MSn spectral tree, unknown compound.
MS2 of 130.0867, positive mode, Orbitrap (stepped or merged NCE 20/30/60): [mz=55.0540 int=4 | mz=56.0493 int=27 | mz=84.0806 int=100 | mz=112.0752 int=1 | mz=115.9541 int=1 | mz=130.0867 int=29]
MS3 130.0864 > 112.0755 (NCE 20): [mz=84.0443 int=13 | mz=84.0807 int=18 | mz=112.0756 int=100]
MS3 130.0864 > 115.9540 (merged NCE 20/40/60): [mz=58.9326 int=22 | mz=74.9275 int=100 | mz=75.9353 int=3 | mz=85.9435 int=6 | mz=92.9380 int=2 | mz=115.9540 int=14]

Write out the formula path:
C6H12NO2+ -(H2O)-> C6H10NO+
PRECURSOR_TYPE: [M+H]+
Which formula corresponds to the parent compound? C6H11NO2
What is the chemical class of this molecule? Amino acids, peptides, and analogues
Elucidated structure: OC(=O)C1CCCCN1
Annotated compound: pipecolate
Which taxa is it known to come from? Phaseolus vulgaris, Lunaria annua and others
